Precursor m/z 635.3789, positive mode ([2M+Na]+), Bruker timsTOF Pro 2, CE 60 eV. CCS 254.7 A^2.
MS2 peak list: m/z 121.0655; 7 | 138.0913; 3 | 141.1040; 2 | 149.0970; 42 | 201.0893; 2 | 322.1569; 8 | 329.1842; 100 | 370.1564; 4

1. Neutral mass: 306.1943
2. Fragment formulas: 329.1842 C17H26N2NaO3+, 149.0970 C10H13O+, 138.0913 C8H12NO+, 121.0655 C8H9O+
3. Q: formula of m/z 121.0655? C8H9O+
4. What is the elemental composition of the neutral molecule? C17H26N2O3
5. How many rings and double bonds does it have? 6
6. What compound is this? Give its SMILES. CCOc1ccc(C(C)NC(=O)NCC2CCCC2O)cc1
